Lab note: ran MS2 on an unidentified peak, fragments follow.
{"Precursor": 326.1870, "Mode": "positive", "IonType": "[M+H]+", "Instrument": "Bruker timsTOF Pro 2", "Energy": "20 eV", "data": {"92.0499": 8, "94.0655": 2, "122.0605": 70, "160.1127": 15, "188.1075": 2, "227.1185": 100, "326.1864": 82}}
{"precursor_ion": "C19H24N3O2+", "fragments": "227.1185 C14H15N2O+, 160.1127 C11H14N+, 122.0605 C7H8NO+", "formula": "C19H23N3O2", "groups": "amide; methoxy; secondary amine; benzene ring; pyridine; pyrrolidine", "smiles": "COc1ncccc1CNC(C(=O)N1CCCC1)c1ccccc1"}
